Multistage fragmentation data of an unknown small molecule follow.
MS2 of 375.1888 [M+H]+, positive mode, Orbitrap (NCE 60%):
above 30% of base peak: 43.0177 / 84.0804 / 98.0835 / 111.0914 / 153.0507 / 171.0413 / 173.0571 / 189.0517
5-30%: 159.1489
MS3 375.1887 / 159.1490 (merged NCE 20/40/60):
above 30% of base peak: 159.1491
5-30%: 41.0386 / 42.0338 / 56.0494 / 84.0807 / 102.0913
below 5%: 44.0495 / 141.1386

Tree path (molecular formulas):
C18H26F3N2O3+, minus C10H7F3O2 gives C8H19N2O+
Formula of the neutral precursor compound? C18H25F3N2O3. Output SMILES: CC(O)CN1CCN(C(=O)C(C)(O)c2ccccc2C(F)(F)F)CC1C.
